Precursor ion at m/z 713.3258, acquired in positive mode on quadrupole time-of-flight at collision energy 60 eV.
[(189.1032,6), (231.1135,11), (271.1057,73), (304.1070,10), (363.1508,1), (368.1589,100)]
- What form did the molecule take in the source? [2M+Na]+
- Which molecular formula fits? C18H23N3O4
- Proposed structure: O=c1n(CCC)c2ccccc2n1CCC(=O)N1CCCC1C(=O)O
